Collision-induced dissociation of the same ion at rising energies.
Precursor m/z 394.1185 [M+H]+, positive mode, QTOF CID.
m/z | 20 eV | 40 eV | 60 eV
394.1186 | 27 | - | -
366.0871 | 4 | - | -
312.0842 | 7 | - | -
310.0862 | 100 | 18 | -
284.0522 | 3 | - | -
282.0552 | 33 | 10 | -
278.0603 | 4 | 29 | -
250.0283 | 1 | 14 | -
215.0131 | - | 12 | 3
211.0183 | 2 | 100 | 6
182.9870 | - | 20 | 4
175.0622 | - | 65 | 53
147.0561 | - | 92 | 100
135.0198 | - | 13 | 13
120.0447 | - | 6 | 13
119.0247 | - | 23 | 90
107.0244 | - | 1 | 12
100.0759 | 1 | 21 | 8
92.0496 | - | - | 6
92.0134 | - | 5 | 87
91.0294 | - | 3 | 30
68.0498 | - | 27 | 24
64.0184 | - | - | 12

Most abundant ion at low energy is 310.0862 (C13H16N3O4S+); at high energy it is 147.0561 (C8H7N2O+).
1. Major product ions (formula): 310.0862 C13H16N3O4S+; 282.0552 C11H12N3O4S+; 278.0603 C12H12N3O3S+; 250.0283 C10H8N3O3S+; 182.9870 C6H3N2O3S+; 147.0561 C8H7N2O+; 120.0447 C7H6NO+; 119.0247 C6H3N2O+
2. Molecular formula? C16H19N5O5S
3. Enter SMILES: CCc1noc2ncc(S(=O)(=O)N3CC(OC)CC3c3nc(C)no3)cc12
